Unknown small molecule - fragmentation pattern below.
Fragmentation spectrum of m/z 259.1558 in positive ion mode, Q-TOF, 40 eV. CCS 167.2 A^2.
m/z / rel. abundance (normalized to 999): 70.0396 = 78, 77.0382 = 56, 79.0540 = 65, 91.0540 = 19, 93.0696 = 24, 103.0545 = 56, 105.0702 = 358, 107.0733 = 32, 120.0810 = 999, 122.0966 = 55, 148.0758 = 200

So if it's [M+H]+, the molecule itself is 259.1558 - 1.0073 = 258.1485 Da.
Taking C14H18N4O from the 10 candidates at 10 ppm (+1.8 ppm error, RDBE 8).
Identify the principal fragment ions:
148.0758 C9H10NO+, loss of C5H9N3
122.0966 C8H12N+, loss of C6H7N3O
120.0810 C8H10N+, loss of C6H9N3O
105.0702 C8H9+, loss of C6H10N4O
103.0545 C8H7+, loss of C6H12N4O
77.0382 C6H5+, loss of C8H14N4O; phenyl
70.0396 C2H4N3+, loss of C12H15NO
The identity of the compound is Cc1ccc(NC(=O)CC(C)n2cncn2)c(C)c1, formula C14H18N4O.
